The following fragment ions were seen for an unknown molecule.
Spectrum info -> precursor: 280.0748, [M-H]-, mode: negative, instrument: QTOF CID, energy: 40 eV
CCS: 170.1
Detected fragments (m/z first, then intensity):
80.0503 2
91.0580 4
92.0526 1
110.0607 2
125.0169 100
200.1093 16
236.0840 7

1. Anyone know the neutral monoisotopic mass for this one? 281.0819
2. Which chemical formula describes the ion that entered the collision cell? C14H15ClNO3-
3. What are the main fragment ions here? 236.0840 C13H15ClNO-; 200.1093 C13H14NO-; 125.0169 C7H6Cl-
4. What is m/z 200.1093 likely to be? C13H14NO-
5. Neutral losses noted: CO2 (carbon dioxide) to 236.0840
6. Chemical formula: C14H16ClNO3
7. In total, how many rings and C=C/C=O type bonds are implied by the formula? 7
8. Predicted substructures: carboxylic acid; amide; benzene ring; aryl chloride
9. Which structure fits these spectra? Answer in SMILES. Cc1cc(C(=O)NC2(C(=O)O)CCCC2)ccc1Cl
10. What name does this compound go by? 1-(4-chloro-3-methylbenzamido)cyclopentane-1-carboxylic acid
